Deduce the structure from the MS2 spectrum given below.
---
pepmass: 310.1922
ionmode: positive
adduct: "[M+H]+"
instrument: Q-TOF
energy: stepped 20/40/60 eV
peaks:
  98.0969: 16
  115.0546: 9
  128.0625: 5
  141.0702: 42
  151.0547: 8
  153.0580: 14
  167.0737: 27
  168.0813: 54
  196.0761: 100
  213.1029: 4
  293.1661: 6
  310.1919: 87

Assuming [M+H]+, what neutral mass results? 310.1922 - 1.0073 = 309.1849 Da.
Candidate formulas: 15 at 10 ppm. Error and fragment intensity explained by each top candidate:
C19H23N3O +2.6 ppm, 100%
C9H21F2N9O +3.9 ppm, 83%
C11H27N5O3S +4.7 ppm, 42%
C12H20FN9 +7.6 ppm, 40%
With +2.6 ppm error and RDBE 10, C19H23N3O fits the fragments better than the alternatives.
Assigned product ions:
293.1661 C19H21N2O+, loss of ammonia (H3N)
196.0761 C13H10NO+, loss of C6H14N2
168.0813 C12H10N+, loss of C7H14N2O
167.0737 C12H9N+, loss of C7H15N2O
153.0580 C11H7N+, loss of C8H17N2O
151.0547 C12H7+, loss of C7H17N3O
98.0969 C6H12N+, loss of C13H12N2O
Annotated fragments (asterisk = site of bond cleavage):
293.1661 *CCC(C)C(C*)NC(=O)c1ccc(-c2ccccc2)nc1C
196.0761 *C(=O)c1ccc(-c2ccccc2)nc1C
168.0813 *c1ccc(-c2ccccc2)nc1C
167.0737 *c1ccc(-c2ccccc2)nc1C
Formula C19H23N3O - structure C1CC(C)C(NC(=O)c2ccc(-c3ccccc3)nc2C)CN1.
